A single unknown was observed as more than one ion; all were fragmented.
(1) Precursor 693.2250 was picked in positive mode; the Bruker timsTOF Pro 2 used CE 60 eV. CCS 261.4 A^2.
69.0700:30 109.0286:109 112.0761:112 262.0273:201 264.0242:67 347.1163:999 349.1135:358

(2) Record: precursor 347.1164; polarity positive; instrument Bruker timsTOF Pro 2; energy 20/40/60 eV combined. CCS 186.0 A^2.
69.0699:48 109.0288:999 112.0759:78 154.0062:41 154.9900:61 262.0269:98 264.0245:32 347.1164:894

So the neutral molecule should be 346.1089 from 693.2250 as [2M+H]+, 346.1091 from 347.1164 as [M+H]+.
- Candidate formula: C18H19ClN2O3
- Peak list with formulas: from the [M+H]+ precursor, 262.0269 C13H9ClNO3+; 154.0062 C7H5ClNO+; 112.0759 C6H10NO+; 109.0288 C6H5O2+; 69.0699 C5H9+
- Which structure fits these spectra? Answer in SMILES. Clc1cc(NC(=O)c2ccoc2C)ccc1C(=O)N1CCCCC1
